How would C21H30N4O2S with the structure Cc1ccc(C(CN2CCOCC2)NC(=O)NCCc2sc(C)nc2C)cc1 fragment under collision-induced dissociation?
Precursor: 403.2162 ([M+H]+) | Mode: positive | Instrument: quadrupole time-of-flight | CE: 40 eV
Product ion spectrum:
105.071 3
117.070 3
119.086 8
134.097 22
140.053 8
158.097 2
183.059 14
204.139 100
316.148 3
CCS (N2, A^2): 194.1
